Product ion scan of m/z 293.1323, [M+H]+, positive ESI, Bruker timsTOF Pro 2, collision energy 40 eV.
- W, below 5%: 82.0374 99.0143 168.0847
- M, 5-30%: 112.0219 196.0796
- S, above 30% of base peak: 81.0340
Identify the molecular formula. C15H20N2O2S. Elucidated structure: c1ccoc1CNC(=O)Cc1nc(CCC(C)C)cs1. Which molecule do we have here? N-[(furan-2-yl)methyl]-2-[4-(3-methylbutyl)-1,3-thiazol-2-yl]acetamide.
